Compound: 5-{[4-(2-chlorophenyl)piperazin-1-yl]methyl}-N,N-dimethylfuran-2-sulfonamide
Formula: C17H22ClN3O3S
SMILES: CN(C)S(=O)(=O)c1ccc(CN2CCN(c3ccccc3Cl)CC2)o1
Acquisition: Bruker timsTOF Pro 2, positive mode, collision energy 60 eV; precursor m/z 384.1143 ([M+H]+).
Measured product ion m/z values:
mz:72.0447 ab:5, mz:79.0183 ab:3 "C5H3O+", mz:80.0498 ab:4 "C5H6N+", mz:81.0576 ab:8 "C5H7N+", mz:94.0660 ab:6 "C6H8N+", mz:96.0815 ab:10 "C6H10N+", mz:124.0767 ab:100 "C7H10NO+", mz:132.0692 ab:2, mz:138.0109 ab:2 "C7H5ClN+", mz:154.0427 ab:10
